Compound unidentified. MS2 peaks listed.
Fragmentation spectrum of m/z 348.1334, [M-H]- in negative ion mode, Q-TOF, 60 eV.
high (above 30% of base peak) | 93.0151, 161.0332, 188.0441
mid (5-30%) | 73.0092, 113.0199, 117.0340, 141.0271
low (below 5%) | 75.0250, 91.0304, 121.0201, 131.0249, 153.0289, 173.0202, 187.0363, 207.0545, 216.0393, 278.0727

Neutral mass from [M-H]-: 348.1334 + 1.0073 = 349.1407 Da.
Formula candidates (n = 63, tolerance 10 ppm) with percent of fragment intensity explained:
C13H16FN9O2 -1.2 ppm, 99%
C18H18F3N3O +1.4 ppm, 99%
C12H20FN5O6 +2.6 ppm, 98%
Coverage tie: C18H18F3N3O and C13H16FN9O2. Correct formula C18H18F3N3O, mass error +1.4 ppm, RDBE 10.
Key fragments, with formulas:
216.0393 C8H5F3N3O-, loss of C10H12
188.0441 C7H5F3N3-, loss of C11H12O
161.0332 C6H4F3N2-, loss of C12H13NO
141.0271 C6H3F2N2-, loss of C12H14FNO
117.0340 C8H5O-, loss of C10H12F3N3
The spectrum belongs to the C18H18F3N3O compound O=C(N1CCc2[nH]nc(C(F)(F)F)c2C1)C1(c2ccccc2)CCC1.
